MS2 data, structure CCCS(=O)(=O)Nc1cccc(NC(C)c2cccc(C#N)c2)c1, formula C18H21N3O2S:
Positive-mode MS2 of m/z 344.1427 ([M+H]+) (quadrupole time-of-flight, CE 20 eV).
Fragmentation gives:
+++ (over 30%): 215.0850 237.1269 130.0662
++ (5 to 30%): 108.0689 109.0767
+ (up to 5%): 155.0256 222.1062 238.1246
Collision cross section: 197.3
